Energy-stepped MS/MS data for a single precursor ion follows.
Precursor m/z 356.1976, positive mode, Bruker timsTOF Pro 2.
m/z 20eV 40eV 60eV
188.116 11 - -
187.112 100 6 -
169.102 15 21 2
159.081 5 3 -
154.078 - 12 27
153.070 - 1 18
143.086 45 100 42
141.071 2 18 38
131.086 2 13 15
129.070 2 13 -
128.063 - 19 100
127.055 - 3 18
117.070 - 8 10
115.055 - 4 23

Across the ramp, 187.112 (C13H15O+) is the base peak at the low end and 128.063 (C10H8+) at the high end.
1. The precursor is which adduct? [M+H]+
2. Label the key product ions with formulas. 187.112 C13H15O+; 169.102 C13H13+; 154.078 C12H10+; 153.070 C12H9+; 143.086 C11H11+; 141.071 C11H9+; 131.086 C10H11+; 129.070 C10H9+
3. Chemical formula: C20H25N3O3
4. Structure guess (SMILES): CCc1onc(C)c1NC(=O)NC1c2ccccc2CC12CCOCC2
